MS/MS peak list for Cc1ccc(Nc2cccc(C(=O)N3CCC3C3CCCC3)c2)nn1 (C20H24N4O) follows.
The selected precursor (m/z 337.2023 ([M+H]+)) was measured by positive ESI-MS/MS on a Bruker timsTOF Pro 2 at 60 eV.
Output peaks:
5-30%: m/z 183.080 [C13H11O+] / 116.050 [C8H6N+] / 169.065 [C12H9O+] / 155.062 [C10H7N2+] / 142.054 [C9H6N2+]
>30%: m/z 184.087 [C11H10N3+] / 156.069 [C10H8N2+] / 143.061 [C9H7N2+]
CCS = 193.6
